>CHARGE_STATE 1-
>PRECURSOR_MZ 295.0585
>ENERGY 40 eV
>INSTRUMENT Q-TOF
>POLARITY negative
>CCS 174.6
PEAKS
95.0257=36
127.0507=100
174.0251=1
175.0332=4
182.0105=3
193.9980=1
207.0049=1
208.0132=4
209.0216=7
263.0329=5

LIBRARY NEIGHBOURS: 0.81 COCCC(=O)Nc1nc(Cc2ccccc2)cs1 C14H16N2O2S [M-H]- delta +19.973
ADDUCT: [M-H]-
FORMULA: C13H16N2O2S2
NEUTRAL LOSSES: CH4O (methanol) to 263.0329
RDBE: 7
SMILES: COCCC(=O)Nc1nc(-c2ccc(C)s2)c(C)s1
